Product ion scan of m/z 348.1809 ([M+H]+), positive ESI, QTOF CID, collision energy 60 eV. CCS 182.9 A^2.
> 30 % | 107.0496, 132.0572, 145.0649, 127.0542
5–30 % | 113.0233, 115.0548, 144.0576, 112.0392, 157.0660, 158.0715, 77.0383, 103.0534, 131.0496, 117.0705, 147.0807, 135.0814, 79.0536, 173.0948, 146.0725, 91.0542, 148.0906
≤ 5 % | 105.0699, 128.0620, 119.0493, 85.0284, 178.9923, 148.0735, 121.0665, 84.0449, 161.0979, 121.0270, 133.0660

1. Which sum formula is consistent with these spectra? C19H25NO5
2. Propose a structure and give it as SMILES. N(CC1(c2ccc(OCC)cc2)CCOCC1)C(=O)C1CC1C(=O)O
